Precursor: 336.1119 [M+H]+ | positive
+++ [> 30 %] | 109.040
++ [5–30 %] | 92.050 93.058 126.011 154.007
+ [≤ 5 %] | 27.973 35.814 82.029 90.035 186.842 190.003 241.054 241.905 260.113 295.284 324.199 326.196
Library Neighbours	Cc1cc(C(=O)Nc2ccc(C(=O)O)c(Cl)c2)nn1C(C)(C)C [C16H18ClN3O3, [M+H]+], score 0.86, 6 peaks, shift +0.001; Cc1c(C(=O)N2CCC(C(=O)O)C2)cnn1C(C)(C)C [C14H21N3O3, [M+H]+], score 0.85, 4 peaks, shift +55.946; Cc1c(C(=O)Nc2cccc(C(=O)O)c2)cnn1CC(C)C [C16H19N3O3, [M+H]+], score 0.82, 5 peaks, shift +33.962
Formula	C16H18ClN3O3
Fragments	154.007 C7H5ClNO+; 126.011 C6H5ClN+; 109.040 C5H5N2O+; 93.058 C6H7N+; 92.050 C6H6N+
Smiles	Cc1c(C(=O)Nc2ccc(Cl)c(C(=O)O)c2)cnn1C(C)(C)C
Instrument	Bruker timsTOF Pro 2
Collision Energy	60 eV
Ccs	265.1
